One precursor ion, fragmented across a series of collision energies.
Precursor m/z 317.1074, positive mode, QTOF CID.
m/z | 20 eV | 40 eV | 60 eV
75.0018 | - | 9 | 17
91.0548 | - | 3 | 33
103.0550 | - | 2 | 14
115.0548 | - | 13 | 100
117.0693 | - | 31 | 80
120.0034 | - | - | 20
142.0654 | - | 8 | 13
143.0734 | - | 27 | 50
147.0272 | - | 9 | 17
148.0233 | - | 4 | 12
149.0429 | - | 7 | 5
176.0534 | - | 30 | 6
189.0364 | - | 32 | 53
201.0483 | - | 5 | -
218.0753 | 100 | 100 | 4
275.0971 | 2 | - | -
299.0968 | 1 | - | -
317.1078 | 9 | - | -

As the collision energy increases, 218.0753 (C11H12N3S+) gives way to 115.0548 (C9H7+) as the dominant ion.
Ion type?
[M+H]+
MS2 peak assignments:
218.0753 C11H12N3S+, 117.0693 C9H9+, 115.0548 C9H7+, 103.0550 C8H7+, 91.0548 C7H7+
Empirical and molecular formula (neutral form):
C15H16N4O2S
Deduced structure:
CC(=O)NCC(=O)Nc1nnc(C2(c3ccccc3)CC2)s1
Putative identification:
2-acetamido-N-[5-(1-phenylcyclopropyl)-1,3,4-thiadiazol-2-yl]acetamide
